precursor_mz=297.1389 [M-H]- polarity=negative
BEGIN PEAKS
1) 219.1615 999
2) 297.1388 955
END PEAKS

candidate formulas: C13H22N4O2S (-0.6 ppm), C11H16F2N8 (-1.4 ppm), C10H23FN4O3S (-4.4 ppm), C18H19FN2O (-6.6 ppm); 27 CHNOPSFCl formulas within 10 ppm
formula: C13H22N4O2S
fragments: 219.1615 C12H19N4-
smiles: n1c(C(C)C)n[nH]c1C1CN(S(C)(=O)=O)CC1C1CC1
instrument: Bruker timsTOF Pro 2
collision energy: 20 eV
ccs: 179.8
